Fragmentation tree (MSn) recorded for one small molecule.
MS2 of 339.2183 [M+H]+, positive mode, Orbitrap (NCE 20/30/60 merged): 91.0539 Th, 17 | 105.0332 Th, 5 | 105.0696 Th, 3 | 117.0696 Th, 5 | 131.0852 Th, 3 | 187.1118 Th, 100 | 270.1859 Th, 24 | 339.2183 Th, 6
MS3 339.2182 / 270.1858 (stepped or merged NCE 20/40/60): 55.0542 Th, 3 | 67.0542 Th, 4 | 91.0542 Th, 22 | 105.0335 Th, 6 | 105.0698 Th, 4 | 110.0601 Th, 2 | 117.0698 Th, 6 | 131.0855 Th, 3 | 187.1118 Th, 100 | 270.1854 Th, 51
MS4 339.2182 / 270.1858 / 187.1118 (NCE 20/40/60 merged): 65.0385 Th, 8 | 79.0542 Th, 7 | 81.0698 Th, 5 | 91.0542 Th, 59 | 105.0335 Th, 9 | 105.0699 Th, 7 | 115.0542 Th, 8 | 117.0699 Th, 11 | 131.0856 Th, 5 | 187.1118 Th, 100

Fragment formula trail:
C20H27N4O+, minus C2H3N3 gives C18H24NO+, minus C5H9N gives C13H15O+
Q: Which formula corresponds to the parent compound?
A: C20H26N4O
Q: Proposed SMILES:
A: O=C(c1ccc(C2CCCCC2)cc1)N1CCCC(n2ccnn2)C1
